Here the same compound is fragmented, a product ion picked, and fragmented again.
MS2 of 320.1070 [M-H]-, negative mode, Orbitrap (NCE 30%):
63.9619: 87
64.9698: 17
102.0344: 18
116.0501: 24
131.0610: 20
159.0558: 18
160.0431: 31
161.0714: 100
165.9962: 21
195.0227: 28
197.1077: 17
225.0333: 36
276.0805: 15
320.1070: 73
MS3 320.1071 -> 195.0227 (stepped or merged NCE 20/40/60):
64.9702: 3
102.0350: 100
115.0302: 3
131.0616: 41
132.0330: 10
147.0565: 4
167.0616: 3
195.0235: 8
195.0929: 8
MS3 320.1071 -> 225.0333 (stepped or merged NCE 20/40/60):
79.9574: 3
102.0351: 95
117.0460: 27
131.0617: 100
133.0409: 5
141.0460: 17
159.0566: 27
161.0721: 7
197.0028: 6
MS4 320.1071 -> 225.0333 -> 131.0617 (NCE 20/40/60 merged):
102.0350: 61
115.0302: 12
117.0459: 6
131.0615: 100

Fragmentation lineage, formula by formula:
C15H18N3O3S- -(C7H11NO)-> C8H7N2O2S-
C15H18N3O3S- -(C6H9N)-> C9H9N2O3S- -(CH2O3S)-> C8H7N2-
{"formula": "C15H19N3O3S", "smiles": "C(CO)Nc1cc(C#N)ccc1S(=O)(=O)N1CCCC2CC21"}
